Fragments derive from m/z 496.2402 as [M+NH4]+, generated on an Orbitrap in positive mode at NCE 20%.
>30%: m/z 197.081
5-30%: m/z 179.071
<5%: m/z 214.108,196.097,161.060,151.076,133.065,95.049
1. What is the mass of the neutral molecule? 478.2050
2. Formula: C21H34O12
3. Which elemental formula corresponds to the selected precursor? C21H38NO12+
4. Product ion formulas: 197.081 C10H13O4+; 179.071 C10H11O3+; 161.060 C10H9O2+
5. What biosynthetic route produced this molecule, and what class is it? Terpenoids / Monoterpenoids / Iridoids monoterpenoids
6. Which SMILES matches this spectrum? CC(C)CC(=O)OC1OC=C(COC2OC(CO)C(O)C(O)C2O)C2CC(O)C(O)(CO)C12
7. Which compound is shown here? Kanokoside B
8. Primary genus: Viburnum
